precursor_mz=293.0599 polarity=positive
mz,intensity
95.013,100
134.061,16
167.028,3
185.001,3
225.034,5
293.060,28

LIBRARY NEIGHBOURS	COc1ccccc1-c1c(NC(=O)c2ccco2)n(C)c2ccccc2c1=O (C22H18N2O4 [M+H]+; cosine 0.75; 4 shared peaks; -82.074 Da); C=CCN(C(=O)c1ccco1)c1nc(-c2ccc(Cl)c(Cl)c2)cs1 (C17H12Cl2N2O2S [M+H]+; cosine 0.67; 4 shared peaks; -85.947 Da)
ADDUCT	[M+H]+
NEUTRAL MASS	292.0518
CANDIDATE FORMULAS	C12H10FN4O2P (+0.3 ppm), C15H14Cl2N2 (-2.7 ppm), C13H12N2O4S (+2.9 ppm), C8H19Cl2N2O3P (+5.4 ppm), C9H12N2O9 (-5.7 ppm); 62 CHNOPSFCl formulas within 10 ppm
FORMULA	C13H12N2O4S
GROUPS	ester; amide; methoxy; furan; thiazole
SMILES	COC(=O)c1cnc(N(C(=O)c2ccco2)C2CC2)s1
NAME	methyl 2-(N-cyclopropylfuran-2-amido)-1,3-thiazole-5-carboxylate
INSTRUMENT	Bruker timsTOF Pro 2
COLLISION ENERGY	20 eV
CCS	159.5
